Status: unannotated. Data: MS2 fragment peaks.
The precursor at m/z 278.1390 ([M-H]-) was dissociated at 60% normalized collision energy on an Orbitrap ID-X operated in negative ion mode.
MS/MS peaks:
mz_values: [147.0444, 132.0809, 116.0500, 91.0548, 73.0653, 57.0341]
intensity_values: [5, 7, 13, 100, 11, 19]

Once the [M-H]- adduct is accounted for, M = 278.1390 + 1.0073 = 279.1463 Da.
6 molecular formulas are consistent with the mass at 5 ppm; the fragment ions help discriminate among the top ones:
C9H22N5O3P +0.9 ppm, 84%
C8H18FN7O3 +2.7 ppm, 92%
C15H21NO4 -2.8 ppm, 100%
The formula C15H21NO4 best accounts for the observed fragments, at -2.8 ppm and RDBE 6.
Reading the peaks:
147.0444 C9H7O2-, loss of C6H13NO2
132.0809 C9H10N-, loss of C6H10O4
116.0500 C8H6N-, loss of C7H14O4
91.0548 C7H7-, loss of C8H13NO4
73.0653 C4H9O-, loss of C11H11NO3
57.0341 C3H5O-, loss of C12H15NO3
What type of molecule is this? Carboxylic acids and derivatives
These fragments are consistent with Boc-N-Me-Phe-OH, C15H21NO4 (O=C(O)C(Cc1ccccc1)N(C)C(=O)OC(C)(C)C).
